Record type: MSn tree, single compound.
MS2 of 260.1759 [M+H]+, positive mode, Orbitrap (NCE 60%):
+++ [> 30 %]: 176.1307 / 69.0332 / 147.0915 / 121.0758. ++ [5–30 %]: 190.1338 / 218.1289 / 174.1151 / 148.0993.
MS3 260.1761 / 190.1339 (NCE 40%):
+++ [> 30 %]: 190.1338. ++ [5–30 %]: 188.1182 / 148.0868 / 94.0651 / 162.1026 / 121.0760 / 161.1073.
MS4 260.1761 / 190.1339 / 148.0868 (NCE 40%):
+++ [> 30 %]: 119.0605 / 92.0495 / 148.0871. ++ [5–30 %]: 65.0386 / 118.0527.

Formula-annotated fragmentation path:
C15H22N3O+, minus C4H6O gives C11H16N3+, minus C3H6 gives C8H10N3+
{"formula": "C15H21N3O", "smiles": "C1CC1C(=O)NCc1cc(C)nc(N2CCCC2)c1"}
